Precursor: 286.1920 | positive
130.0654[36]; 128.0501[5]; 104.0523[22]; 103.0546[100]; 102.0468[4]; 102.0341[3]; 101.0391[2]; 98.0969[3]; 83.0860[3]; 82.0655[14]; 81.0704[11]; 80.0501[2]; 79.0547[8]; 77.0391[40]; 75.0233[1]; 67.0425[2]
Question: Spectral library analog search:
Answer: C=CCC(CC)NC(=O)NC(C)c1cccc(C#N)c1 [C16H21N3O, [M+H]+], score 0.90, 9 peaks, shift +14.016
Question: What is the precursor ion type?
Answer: [M+H]+
Question: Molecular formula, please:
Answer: C17H23N3O
Question: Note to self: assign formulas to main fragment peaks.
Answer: 130.0654 C9H8N+, 128.0501 C9H6N+, 103.0546 C8H7+, 102.0468 C8H6+, 82.0655 C5H8N+, 81.0704 C6H9+, 79.0547 C6H7+, 77.0391 C6H5+
Question: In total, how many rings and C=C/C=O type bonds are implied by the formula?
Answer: 8
Question: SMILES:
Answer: CNC(=O)C1CCCCC1NC(C)c1cccc(C#N)c1
Question: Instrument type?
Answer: Bruker timsTOF Pro 2
Question: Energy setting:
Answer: 60 eV
